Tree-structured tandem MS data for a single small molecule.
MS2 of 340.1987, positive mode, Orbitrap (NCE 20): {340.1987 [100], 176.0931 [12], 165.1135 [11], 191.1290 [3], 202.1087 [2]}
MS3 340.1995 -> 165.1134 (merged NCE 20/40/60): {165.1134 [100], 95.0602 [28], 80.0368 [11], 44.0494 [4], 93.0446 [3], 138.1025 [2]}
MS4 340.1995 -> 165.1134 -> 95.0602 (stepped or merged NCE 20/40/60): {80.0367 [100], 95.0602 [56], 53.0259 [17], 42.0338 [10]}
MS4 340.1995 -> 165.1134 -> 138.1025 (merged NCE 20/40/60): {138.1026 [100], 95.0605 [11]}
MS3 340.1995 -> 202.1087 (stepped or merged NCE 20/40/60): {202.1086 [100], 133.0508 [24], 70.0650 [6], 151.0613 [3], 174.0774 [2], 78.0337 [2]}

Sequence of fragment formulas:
C16H22N9+ -(C8H9N5)-> C8H13N4+ -(CHN)-> C7H12N3+
C16H22N9+ -(C6H10N4)-> C10H12N5+
Question: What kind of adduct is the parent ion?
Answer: [M+H]+
Question: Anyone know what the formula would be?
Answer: C16H21N9
Question: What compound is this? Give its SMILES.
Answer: CN(C)c1cc(N2CCN(c3ncnc4c3cnn4C)CC2)ncn1
